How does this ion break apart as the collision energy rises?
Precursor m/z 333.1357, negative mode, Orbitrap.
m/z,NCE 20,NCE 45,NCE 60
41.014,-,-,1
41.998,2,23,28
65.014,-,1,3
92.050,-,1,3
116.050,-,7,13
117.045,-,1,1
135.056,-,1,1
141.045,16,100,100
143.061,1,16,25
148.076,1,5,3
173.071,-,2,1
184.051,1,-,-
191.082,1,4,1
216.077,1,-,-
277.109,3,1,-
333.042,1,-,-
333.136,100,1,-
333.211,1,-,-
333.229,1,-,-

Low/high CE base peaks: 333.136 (C19H17N4O2-) / 141.045 (C9H5N2-).
1. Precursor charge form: [M-H]-
2. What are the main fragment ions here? 143.061 C9H7N2-, 141.045 C9H5N2-, 116.050 C8H6N-, 41.998 CNO-
3. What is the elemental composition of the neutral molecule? C19H18N4O2
4. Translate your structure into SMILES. CCC(=O)Nc1ccc(C(=O)NN=Cc2c[nH]c3ccccc23)cc1
